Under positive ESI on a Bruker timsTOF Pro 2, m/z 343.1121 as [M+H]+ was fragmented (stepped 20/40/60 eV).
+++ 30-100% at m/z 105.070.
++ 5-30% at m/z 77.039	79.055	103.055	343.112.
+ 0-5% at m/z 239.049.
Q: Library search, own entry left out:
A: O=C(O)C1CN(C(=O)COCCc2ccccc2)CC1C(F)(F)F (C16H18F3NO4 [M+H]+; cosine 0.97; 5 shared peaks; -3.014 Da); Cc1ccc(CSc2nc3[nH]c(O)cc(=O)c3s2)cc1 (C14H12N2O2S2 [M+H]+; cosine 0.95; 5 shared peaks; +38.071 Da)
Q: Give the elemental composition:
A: C18H18N2O3S
Q: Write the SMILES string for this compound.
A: COc1cc(OC)cc(-c2nnc(SCCc3ccccc3)o2)c1
